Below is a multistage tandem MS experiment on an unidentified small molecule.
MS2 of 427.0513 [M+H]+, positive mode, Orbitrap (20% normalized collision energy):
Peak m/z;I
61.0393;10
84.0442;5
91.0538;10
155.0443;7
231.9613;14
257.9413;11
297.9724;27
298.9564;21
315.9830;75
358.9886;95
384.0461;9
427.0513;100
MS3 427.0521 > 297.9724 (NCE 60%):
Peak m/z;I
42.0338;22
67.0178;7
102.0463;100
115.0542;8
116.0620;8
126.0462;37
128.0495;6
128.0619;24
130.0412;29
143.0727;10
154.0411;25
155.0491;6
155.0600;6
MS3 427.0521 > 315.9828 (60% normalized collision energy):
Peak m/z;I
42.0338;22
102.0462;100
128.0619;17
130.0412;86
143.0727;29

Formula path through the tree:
C17H20IN2O3+ -(C6H11NO2)-> C11H9INO+
C17H20IN2O3+ -(C6H9NO)-> C11H11INO2+
FORMULA	C17H19IN2O3
SMILES	C1(c2cccc(I)c2)NC(=O)NC(C)=C1C(=O)OC1CCCC1
